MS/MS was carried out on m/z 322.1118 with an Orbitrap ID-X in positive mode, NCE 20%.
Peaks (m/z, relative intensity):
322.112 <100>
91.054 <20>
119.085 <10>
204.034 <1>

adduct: [M+H]+
candidate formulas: C17H15N5S (-0.9 ppm), C13H18ClF2N3O2 (-3.2 ppm), C16H19NO4S (+3.3 ppm), C19H16ClN3 (+3.9 ppm); 24 CHNOPSFCl formulas within 5 ppm
formula: C17H15N5S
rdbe: 13
groups: benzene ring, pyridine
smiles: CCC(c1ccccc1)c1nn2c(-c3ccccn3)nnc2s1
